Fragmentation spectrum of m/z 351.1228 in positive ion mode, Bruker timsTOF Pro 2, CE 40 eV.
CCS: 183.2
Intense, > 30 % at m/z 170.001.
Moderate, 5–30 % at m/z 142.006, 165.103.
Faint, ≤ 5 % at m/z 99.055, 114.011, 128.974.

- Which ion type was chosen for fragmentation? [M+H]+
- Neutral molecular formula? C16H19ClN4O3
- Structural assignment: n1cc(C(=O)NC2CCC(Cc3nnc(C)o3)C2)cc(Cl)c1OC
- Title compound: 5-chloro-6-methoxy-N-[(1S,3R)-3-[(5-methyl-1,3,4-oxadiazol-2-yl)methyl]cyclopentyl]pyridine-3-carboxamide
